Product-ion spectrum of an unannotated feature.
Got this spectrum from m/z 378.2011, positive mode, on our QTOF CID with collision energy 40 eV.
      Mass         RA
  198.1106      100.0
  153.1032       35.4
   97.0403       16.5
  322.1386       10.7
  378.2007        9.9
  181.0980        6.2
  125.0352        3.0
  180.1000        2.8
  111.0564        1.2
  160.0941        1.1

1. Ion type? [M+H]+
2. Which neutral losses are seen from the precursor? C4H8 (butene) to 322.1386
3. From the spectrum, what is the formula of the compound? C17H26F3N3O3
4. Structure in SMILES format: CC(C)Cn1[nH]c(CC(=O)N2CCC(C(C)(O)C(F)(F)F)CC2)cc1=O
